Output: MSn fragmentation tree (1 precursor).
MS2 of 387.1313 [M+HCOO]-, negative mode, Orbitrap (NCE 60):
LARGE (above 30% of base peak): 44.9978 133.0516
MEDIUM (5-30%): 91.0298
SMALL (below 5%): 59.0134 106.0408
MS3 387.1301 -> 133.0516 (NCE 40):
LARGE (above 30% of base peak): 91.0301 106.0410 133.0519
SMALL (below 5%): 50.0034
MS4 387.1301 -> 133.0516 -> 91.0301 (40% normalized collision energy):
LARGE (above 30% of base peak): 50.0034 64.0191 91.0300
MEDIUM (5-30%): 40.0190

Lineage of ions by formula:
C18H19N4O6- -(C12H14O6)-> C6H5N4- -(CH2N2)-> C5H3N2-
Chemical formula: C17H18N4O4
What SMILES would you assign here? Nc1ncnc2c1ccn2C1OC(C(O)c2ccccc2)C(O)C1O
